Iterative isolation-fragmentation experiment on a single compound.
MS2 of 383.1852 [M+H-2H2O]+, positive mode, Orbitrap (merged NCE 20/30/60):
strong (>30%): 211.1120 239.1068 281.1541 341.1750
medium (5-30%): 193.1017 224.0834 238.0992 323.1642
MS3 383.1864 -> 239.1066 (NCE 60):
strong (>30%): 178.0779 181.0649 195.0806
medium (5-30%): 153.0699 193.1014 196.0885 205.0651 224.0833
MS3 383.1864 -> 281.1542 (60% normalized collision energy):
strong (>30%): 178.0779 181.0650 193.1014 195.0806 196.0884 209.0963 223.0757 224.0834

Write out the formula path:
C23H27O5+ -(C7H12O3)-> C16H15O2+
C23H27O5+ -(C4H6O3)-> C19H21O2+
Neutral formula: C23H30O7
Any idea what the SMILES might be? COC(=O)C1(C)CCC(=O)C2(C)c3c(O)cc(C(C)C)cc3C(O)C(OC(C)=O)C12
